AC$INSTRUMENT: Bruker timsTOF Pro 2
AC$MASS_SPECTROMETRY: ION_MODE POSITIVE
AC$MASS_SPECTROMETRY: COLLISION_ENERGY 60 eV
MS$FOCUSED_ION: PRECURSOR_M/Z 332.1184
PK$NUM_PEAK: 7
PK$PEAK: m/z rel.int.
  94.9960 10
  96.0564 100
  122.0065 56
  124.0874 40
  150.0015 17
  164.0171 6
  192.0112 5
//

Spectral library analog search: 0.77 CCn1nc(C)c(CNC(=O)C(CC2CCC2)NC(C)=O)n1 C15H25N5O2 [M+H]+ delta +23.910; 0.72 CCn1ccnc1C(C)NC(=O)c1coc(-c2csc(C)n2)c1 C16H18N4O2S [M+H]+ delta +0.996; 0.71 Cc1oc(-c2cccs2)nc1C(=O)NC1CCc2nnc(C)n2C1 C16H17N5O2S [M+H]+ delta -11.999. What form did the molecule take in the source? [M+H]+. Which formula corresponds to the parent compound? C15H17N5O2S. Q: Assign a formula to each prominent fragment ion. 192.0112 C9H6NO2S+, 164.0171 C8H6NOS+, 150.0015 C7H4NOS+, 124.0874 C6H10N3+, 122.0065 C6H4NS+, 96.0564 C4H6N3+. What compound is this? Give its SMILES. c1(C)oc(-c2cccs2)nc1C(=O)NCCc1nncn1CC.
